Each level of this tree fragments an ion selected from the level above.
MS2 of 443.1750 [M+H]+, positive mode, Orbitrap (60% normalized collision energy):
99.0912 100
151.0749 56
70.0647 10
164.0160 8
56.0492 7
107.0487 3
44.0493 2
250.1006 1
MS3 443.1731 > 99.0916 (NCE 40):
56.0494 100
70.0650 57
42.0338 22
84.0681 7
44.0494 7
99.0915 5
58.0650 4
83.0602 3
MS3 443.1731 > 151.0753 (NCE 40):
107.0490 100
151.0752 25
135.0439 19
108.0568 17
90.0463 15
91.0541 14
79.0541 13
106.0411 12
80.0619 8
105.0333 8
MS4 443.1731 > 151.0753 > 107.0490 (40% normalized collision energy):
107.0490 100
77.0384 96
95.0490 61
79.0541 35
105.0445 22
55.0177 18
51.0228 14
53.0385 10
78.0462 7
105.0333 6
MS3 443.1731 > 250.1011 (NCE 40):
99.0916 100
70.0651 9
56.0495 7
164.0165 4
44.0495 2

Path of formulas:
C22H27N4O4S+ -(C17H16N2O4S)-> C5H11N2+
C22H27N4O4S+ -(C13H16N4O2S)-> C9H11O2+ -(C2H4O)-> C7H7O+
C22H27N4O4S+ -(C10H11NO3)-> C12H16N3OS+
FORMULA: C22H26N4O4S
SMILES: COc1ccc(CNC(=O)N2CCN(Cc3nc(-c4ccco4)cs3)CC2)cc1OC
